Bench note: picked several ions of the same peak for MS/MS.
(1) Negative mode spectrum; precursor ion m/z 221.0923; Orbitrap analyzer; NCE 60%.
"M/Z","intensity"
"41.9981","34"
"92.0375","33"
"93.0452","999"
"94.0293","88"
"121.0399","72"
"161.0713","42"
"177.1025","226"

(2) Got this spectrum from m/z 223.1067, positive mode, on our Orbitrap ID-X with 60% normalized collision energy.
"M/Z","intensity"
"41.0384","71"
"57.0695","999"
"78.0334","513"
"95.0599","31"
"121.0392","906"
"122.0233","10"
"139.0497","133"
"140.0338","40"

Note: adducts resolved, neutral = 222.0996 from 221.0923 as [M-H]-, 222.0994 from 223.1067 as [M+H]+.
1. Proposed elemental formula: C11H14N2O3
2. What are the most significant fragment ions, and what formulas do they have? from the [M+H]+ precursor, 139.0497 C6H7N2O2+; 121.0392 C6H5N2O+; 78.0334 C5H4N+; 57.0695 C4H9+; 41.0384 C3H5+
3. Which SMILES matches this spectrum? CC(C)(C)C(=O)Nc1ccncc1C(=O)O
